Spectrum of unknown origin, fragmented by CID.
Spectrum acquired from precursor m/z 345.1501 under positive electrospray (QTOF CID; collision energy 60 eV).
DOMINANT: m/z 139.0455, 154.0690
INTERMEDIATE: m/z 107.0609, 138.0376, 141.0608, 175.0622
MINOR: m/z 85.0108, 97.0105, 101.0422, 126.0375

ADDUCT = [M+H]+
NEUTRAL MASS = 344.1419
PRECURSOR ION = C16H21N6OS+
FORMULA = C16H20N6OS
RDBE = 10
GROUPS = amide; thiazole; pyrimidine
SMILES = CCc1nc(CCNC(=O)c2nc3nc(C)cc(C)n3n2)sc1C
